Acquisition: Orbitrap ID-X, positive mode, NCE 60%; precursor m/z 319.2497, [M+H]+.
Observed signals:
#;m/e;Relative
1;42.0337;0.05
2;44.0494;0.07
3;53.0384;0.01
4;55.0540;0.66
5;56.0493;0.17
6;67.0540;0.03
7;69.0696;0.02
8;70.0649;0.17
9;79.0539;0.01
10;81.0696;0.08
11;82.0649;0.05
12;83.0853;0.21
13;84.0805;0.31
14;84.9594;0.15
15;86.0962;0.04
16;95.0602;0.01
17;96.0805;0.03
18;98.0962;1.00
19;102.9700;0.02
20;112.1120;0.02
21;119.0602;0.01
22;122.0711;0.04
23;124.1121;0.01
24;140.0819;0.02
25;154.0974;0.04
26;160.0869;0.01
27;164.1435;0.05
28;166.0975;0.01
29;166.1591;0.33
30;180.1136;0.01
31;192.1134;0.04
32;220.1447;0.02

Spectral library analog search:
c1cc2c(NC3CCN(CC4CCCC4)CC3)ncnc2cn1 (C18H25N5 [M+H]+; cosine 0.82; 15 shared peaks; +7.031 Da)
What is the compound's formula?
C18H30N4O
Determine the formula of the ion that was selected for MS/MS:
C18H31N4O+
Can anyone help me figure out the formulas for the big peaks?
166.1591 C11H20N+; 98.0962 C6H12N+; 84.0805 C5H10N+; 83.0853 C6H11+; 55.0540 C4H7+
Functional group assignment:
methoxy; tertiary amine; piperidine; pyrimidine
Predicted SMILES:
COCc1nc(C)cc(NC2CCN(CC3CCCC3)CC2)n1
